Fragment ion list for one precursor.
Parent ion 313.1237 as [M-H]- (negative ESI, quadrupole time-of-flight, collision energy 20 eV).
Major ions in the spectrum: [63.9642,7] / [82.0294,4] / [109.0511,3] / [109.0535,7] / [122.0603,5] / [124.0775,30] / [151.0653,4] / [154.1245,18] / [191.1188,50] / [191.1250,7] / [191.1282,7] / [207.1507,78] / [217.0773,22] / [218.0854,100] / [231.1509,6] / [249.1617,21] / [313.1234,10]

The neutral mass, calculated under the [M-H]- assumption, is 313.1237 + 1.0073 = 314.1310 Da.
There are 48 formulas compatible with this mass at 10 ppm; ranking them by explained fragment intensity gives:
C14H22N2O4S +3.0 ppm, 98%
C8H23N6O3PS +6.3 ppm, 98%
C10H21F2N4O3P -3.0 ppm, 91%
Fragment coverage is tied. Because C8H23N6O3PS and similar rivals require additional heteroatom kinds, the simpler C14H22N2O4S is chosen (+3.0 ppm; RDBE 5).
MS2 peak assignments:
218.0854 C9H16NO3S-, loss of C5H5NO
217.0773 C9H15NO3S-, loss of C5H6NO
154.1245 C9H16NO-, loss of C5H5NO3S
124.0775 C7H10NO-, loss of C7H11NO3S
109.0535 C6H7NO-, loss of C8H14NO3S
82.0294 C4H4NO-, loss of C10H17NO3S
63.9642 O2S-, loss of C14H21N2O2
Candidate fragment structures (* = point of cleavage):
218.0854 *S(=O)(=O)C(C)C(=O)NC1CCCCC1
217.0773 *S(=O)(=O)C(C)C(=O)NC1CCCCC1
154.1245 *C(C)C(=O)NC1CCCCC1
124.0775 *C(=O)NC1CCCCC1
Which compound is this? N-cyclohexyl-2-[(5-methyl-1,2-oxazol-3-yl)methanesulfonyl]propanamide, C14H22N2O4S, SMILES Cc1cc(CS(=O)(=O)C(C)C(=O)NC2CCCCC2)no1.
